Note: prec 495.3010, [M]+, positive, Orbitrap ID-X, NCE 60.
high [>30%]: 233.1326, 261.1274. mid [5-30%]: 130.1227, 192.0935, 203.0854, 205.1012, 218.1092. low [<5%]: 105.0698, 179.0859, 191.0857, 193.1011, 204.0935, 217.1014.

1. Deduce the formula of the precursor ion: C33H39N2O2+
2. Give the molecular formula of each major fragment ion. 261.1274 C19H17O+, 233.1326 C18H17+, 218.1092 C17H14+, 205.1012 C16H13+, 203.0854 C16H11+, 192.0935 C15H12+, 130.1227 C7H16NO+
3. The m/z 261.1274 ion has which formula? C19H17O+
4. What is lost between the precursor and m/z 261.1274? C14H22N2O
5. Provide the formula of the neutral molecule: C33H39N2O2+
6. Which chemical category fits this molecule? Anilides
7. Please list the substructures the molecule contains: amide; quaternary ammonium; benzene ring
8. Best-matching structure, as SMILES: Cc1ccc(-c2ccc3c(c2)C=C(C(=O)Nc2ccc(C[N+](C)(C)C4CCOCC4)cc2)CCC3)cc1
